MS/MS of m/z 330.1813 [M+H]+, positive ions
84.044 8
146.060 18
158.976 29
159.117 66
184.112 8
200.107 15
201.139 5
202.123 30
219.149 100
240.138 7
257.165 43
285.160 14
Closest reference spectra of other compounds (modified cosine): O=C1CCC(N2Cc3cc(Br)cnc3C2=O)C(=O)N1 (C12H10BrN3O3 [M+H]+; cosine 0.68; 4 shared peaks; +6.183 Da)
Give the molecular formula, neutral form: C18H23N3O3
Which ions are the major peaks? 257.165 C16H21N2O+, 219.149 C13H19N2O+, 159.117 C12H15+
Name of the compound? Lenalidomide-C5-NH2
Output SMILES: NCCCCCc1cccc2c1CN(C1CCC(=O)NC1=O)C2=O
Instrument: Orbitrap ID-X
Which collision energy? NCE 45
